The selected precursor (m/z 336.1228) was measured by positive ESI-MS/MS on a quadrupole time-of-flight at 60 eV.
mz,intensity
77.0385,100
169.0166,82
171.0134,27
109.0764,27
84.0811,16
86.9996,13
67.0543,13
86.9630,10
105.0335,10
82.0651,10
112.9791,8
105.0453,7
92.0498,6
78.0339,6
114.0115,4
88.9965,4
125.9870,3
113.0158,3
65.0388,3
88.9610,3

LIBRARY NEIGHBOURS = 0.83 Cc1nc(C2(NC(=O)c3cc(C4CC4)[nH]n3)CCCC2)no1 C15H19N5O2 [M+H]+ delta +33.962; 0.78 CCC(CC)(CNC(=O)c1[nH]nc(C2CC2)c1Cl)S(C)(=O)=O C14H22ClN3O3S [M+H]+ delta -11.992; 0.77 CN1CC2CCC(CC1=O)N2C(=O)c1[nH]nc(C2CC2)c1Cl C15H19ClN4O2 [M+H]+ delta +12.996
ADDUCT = [M+H]+
FORMULA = C15H18ClN5O2
FRAGMENTS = 169.0166 C7H6ClN2O+; 125.9870 C4HClN3+; 109.0764 C6H9N2+; 105.0453 C6H5N2+; 92.0498 C6H6N+; 84.0811 C5H10N+; 82.0651 C5H8N+; 67.0543 C5H7+
SMILES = Cc1nc(C2(NC(=O)c3[nH]nc(C4CC4)c3Cl)CCCC2)no1
